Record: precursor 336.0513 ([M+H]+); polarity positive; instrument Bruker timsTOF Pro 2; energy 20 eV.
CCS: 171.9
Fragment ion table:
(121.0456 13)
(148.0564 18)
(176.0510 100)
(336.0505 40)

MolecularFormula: C16H11F2NO3S
Predicted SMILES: O=S(=O)(Cc1coc(-c2ccc(F)cc2)n1)c1ccc(F)cc1
